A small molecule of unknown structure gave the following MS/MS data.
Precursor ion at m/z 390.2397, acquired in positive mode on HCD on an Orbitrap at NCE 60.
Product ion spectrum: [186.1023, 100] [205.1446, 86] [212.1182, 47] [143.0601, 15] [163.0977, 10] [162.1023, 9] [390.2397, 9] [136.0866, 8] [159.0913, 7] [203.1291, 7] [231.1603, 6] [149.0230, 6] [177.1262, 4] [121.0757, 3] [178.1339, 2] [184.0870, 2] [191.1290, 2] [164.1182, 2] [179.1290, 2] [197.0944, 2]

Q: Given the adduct [M+H]+, what is the neutral mass? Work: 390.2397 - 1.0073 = 389.2324 Da.
Tolerance 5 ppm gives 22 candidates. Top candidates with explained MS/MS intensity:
C14H31N9O2S +0.7 ppm, 40%
C22H27N7 -1.0 ppm, 98%
C21H31N3O4 +2.5 ppm, 65%
C19H28FN7O -3.9 ppm, 98%
C21H31F4NO -4.5 ppm, 47%
Candidate C22H27N7 preferred (-1.0 ppm, RDBE 13); candidates such as C19H28FN7O achieve the same coverage only with more heteroatom kinds.
Interpreting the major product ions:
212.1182 C13H14N3+, loss of C9H14N4
205.1446 C11H17N4+, loss of C11H11N3
186.1023 C11H12N3+, loss of C11H16N4
163.0977 C8H11N4+, loss of C14H17N3
143.0601 C9H7N2+, loss of C13H21N5
Fragment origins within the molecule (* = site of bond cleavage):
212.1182 *CCN(CC*)c1nc2ccccc2nc1C
143.0601 *c1nc2ccccc2nc1C
Taken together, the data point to Cc1cc(N2CCN(c3nc4ccccc4nc3C)CC2)nc(N2CCCC2)n1 (C22H27N7).
